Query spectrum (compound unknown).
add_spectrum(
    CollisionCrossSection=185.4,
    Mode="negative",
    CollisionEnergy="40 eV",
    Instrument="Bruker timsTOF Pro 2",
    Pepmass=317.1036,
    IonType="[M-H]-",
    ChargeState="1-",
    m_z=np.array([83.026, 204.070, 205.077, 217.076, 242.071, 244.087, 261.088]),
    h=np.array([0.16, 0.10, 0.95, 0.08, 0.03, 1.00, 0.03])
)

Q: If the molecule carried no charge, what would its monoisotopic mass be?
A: 318.1117
Q: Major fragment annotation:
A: 244.087 C16H10N3-; 205.077 C14H9N2-; 83.026 C3H3N2O-
Q: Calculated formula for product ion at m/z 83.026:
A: C3H3N2O-
Q: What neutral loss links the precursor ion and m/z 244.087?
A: C2H3NO2
Q: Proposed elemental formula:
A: C18H14N4O2
Q: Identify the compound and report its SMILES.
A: O=C1CN(C(=O)c2cc(-c3cccnc3)nc3ccccc23)CN1
